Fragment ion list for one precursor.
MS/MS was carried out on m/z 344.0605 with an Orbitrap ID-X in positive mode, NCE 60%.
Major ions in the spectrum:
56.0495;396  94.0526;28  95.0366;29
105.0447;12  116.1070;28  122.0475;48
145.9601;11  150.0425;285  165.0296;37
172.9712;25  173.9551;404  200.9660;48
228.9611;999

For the [M+H]+ case the neutral comes to 344.0605 - 1.0073 = 343.0532 Da.
Elemental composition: C13H18BrN3O3, +0.2 ppm, RDBE 6.
Main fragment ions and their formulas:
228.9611 C7H6BrN2O2+, loss of C6H13NO
200.9660 C6H6BrN2O+, loss of C7H13NO2
173.9551 C5H5BrNO+, loss of C8H14N2O2
150.0425 C7H6N2O2+, loss of C6H13BrNO
122.0475 C6H6N2O+, loss of C7H13BrNO2
56.0495 C3H6N+, loss of C10H13BrN2O3
ID: CC(C)OC1CN(C(=O)Nc2cn(C)cc(Br)c2=O)C1  FORMULA: C13H18BrN3O3
